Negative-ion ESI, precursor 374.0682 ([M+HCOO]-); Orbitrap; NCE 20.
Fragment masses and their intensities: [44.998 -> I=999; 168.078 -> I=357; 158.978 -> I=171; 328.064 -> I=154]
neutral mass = 329.0698
candidate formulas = C14H17Cl2N3O2 (+0.7 ppm), C13H17ClN3O3P (+1.2 ppm), C12H13ClFN5O3 (+2.7 ppm); 41 CHNOPSFCl formulas within 5 ppm
formula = C14H17Cl2N3O2
fragments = 328.064 C14H16Cl2N3O2-; 168.078 C7H10N3O2-; 158.978 C7H5Cl2-
groups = lactam, urea, benzene ring, piperazine, aryl chloride
smiles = Clc1ccc(CC(C)NC(=O)N2CCNC(=O)C2)c(Cl)c1
